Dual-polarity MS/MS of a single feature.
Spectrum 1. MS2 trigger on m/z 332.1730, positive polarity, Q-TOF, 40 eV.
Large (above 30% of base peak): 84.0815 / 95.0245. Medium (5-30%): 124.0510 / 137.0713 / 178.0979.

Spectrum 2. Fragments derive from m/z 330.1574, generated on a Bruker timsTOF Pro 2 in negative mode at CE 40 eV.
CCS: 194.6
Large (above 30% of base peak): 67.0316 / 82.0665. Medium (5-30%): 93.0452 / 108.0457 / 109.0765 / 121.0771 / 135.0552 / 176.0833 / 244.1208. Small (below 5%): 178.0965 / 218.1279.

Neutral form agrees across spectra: 331.1657 from 332.1730 as [M+H]+, 331.1647 from 330.1574 as [M-H]-.
formula	C16H21N5O3
fragments	from the [M-H]- precursor, 244.1208 C12H14N5O-; 176.0833 C9H10N3O-; 109.0765 C6H9N2-; 82.0665 C5H8N-; 67.0316 C3H3N2-
smiles	CCCn1nccc1C(=O)N1CCC(n2cc(C(=O)O)cn2)CC1
